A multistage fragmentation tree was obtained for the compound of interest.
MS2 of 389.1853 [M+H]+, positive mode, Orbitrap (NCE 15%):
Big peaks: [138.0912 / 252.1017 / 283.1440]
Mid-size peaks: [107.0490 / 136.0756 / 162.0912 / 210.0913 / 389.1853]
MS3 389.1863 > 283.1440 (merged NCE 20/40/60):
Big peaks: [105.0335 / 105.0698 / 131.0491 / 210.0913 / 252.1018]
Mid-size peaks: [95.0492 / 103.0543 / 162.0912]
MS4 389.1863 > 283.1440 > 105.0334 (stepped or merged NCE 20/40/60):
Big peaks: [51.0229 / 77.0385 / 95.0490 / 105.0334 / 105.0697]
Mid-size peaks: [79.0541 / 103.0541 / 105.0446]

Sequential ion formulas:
C24H25N2O3+ -(C7H6O)-> C17H19N2O2+ -(C10H14N2O)-> C7H5O+
1. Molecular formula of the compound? C24H24N2O3
2. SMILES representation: CN(Cc1ccc(O)cc1)C(=O)CC(NC(=O)c1ccccc1)c1ccccc1
